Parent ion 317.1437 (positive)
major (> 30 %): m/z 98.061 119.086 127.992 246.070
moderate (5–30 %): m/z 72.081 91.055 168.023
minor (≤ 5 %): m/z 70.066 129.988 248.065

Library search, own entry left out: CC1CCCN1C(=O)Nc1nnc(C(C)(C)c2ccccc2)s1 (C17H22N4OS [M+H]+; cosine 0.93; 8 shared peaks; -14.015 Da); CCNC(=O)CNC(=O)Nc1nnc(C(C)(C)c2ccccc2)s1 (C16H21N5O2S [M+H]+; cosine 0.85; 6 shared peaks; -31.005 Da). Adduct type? [M+H]+. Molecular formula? C16H20N4OS. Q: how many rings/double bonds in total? 9. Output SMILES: CC(C)(c1ccccc1)c1nnc(NC(=O)N2CCCC2)s1. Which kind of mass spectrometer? Bruker timsTOF Pro 2. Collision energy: 40 eV. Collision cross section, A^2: 178.0.
